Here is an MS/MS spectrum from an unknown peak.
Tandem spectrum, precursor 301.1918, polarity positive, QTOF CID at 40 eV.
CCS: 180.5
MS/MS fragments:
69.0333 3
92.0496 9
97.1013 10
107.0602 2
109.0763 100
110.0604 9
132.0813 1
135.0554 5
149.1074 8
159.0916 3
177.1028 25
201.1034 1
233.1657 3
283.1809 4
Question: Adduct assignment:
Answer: [M+H]+
Question: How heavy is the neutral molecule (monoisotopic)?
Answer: 300.1838
Question: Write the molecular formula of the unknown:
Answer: C18H24N2O2
Question: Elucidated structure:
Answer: O=C(CC1CCCCC1)Nc1cccc(NC(=O)C2CC2)c1
